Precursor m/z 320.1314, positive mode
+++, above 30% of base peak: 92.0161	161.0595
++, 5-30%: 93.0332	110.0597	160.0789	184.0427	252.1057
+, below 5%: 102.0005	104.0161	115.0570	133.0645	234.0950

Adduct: [M+H]+
Mass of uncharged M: 319.1242
So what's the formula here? C17H21NO3S
Identify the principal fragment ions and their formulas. 161.0595 C10H9O2+; 160.0789 C7H14NOS+; 92.0161 C2H6NOS+
Degree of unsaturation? 8
Canonical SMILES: c1coc(C(CNC(=O)CSC2CCCC2)c2ccco2)c1
Instrument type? Orbitrap ID-X
CE: NCE 20
